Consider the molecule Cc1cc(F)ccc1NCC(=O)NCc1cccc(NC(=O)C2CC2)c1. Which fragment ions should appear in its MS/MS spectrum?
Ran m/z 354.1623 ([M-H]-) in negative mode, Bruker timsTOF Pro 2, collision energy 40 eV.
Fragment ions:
189.1034 100
187.0879 29
173.0858 10
160.0765 24
136.0560 11
134.0411 32
124.0572 20
121.0777 63
